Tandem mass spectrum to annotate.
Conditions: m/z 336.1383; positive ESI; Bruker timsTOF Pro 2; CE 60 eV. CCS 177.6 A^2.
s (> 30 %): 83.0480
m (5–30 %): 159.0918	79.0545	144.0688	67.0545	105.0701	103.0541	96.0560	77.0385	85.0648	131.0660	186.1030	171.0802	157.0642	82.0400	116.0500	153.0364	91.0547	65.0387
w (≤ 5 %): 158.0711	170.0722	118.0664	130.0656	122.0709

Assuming [M+H]+, what neutral mass results? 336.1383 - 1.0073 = 335.1310 Da.
Only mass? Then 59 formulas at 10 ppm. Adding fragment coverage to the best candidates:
C14H15F2N7O +1.2 ppm, 98%
C16H21N3O3S +2.0 ppm, 96%
C17H14FN7 +4.6 ppm, 95%
C10H22N7O2PS +5.1 ppm, 99%
C14H18FN7S -5.4 ppm, 96%
Fragment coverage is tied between C16H21N3O3S and C10H22N7O2PS; the assignment is C16H21N3O3S (+2.0 ppm, RDBE 8).
Candidate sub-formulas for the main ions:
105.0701 C8H9+, loss of C8H13N3O3S
103.0541 C8H7+, loss of C8H15N3O3S
83.0480 C5H7O+, loss of C11H15N3O2S
79.0545 C6H7+, loss of C10H15N3O3S
67.0545 C5H7+, loss of C11H15N3O3S
Substructure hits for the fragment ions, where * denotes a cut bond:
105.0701 *c1cccc(CC)c1
103.0541 *c1cccc(CC)c1
83.0480 *C1CCCOC1
79.0545 *c1cccc(*)c1
The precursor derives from 3-ethyl-N-[1-(oxan-3-yl)-1H-pyrazol-5-yl]benzene-1-sulfonamide (C16H21N3O3S), SMILES CCc1cccc(S(=O)(=O)Nc2ccnn2C2CCCOC2)c1.
